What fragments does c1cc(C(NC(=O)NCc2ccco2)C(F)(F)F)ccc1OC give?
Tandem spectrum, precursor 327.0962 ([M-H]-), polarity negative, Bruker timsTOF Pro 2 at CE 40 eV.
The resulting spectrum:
68.997 37
96.045 9
102.035 100
117.021 9
118.030 13
149.027 63
191.027 16
195.010 7
